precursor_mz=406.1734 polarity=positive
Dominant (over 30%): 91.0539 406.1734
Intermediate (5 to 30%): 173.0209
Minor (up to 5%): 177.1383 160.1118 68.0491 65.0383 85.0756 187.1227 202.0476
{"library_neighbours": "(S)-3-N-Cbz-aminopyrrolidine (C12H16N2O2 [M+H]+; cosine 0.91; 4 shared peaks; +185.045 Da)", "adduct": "[M+H]+", "neutral_mass": "405.1664", "formula": "C21H22F3N3O2", "smiles": "c1ccccc1CN1CCC(NC(=O)CNC(=O)c2cccc(C(F)(F)F)c2)C1", "instrument": "Orbitrap ID-X", "collision_energy": "NCE 20/45/60 merged"}
